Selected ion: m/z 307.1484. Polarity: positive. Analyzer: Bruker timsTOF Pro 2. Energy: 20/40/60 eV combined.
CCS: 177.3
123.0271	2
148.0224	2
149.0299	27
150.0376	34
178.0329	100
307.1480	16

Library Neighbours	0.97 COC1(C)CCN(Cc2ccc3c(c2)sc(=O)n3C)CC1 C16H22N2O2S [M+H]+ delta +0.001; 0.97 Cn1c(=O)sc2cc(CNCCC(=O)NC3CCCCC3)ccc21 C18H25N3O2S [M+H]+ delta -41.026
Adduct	[M+H]+
Neutral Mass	306.1402
Formula	C16H22N2O2S
Rdbe	7
Smiles	c1cc(CN2CCC(C)(CO)CC2)cc2sc(=O)n(C)c12
